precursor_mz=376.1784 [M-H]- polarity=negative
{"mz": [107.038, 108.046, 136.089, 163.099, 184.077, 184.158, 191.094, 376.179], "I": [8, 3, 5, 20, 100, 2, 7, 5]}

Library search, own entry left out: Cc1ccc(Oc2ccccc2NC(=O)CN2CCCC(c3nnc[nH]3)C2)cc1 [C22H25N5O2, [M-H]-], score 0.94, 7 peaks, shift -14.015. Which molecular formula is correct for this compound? C21H23N5O2. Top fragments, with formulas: 184.077 C12H10NO-, 163.099 C8H11N4-, 107.038 C4H3N4-. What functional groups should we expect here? amide; tertiary amine; benzene ring; piperidine. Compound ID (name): N-(2-phenoxyphenyl)-2-[3-(4H-1,2,4-triazol-3-yl)piperidin-1-yl]acetamide. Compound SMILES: O=C(CN1CCCC(c2nnc[nH]2)C1)Nc1ccccc1Oc1ccccc1. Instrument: Bruker timsTOF Pro 2. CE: 20/40/60 eV combined. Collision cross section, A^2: 187.8.
